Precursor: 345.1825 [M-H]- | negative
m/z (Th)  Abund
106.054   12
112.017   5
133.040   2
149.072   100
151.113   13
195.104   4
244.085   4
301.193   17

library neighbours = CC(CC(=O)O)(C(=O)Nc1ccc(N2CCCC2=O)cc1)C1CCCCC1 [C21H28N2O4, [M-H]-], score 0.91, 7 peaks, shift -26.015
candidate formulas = C19H26N2O4 (+1.5 ppm), C17H31O5P (-3.3 ppm), C19H26F4O (-6.4 ppm), C19H27ClN4 (-7.6 ppm); 39 CHNOPSFCl formulas within 10 ppm
formula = C19H26N2O4
precursor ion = C19H25N2O4-
fragments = 301.193 C18H25N2O2-; 244.085 C13H12N2O3-; 195.104 C11H15O3-; 151.113 C10H15O-; 149.072 C8H9N2O-; 112.017 C5H4O3-; 106.054 C6H6N2-
rdbe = 8
smiles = CC(=O)Nc1ccc(NC(=O)C(C)(CC(=O)O)C2CCCCC2)cc1
instrument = Bruker timsTOF Pro 2
collision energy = 40 eV
ccs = 190.1
